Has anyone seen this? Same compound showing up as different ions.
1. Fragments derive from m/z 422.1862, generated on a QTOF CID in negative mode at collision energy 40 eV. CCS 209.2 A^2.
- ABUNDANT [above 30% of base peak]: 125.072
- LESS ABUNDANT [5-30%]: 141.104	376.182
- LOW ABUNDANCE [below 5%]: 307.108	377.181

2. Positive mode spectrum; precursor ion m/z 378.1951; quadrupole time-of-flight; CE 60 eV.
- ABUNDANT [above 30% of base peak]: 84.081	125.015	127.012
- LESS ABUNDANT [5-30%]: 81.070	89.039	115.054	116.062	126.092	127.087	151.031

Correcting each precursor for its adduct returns 377.1880 from 422.1862 as [M+HCOO]-; 377.1878 from 378.1951 as [M+H]+.
formula	C20H28ClN3O2
fragments	from the [M+H]+ precursor, 127.087 C6H11N2O+, 126.092 C7H12NO+, 125.015 C7H6Cl+, 89.039 C7H5+, 84.081 C5H10N+
smiles	CC(=O)N1CCC(NC(=O)NC(c2cccc(Cl)c2)C2CCCC2)CC1
name	3-(1-acetylpiperidin-4-yl)-1-[(3-chlorophenyl)(cyclopentyl)methyl]urea
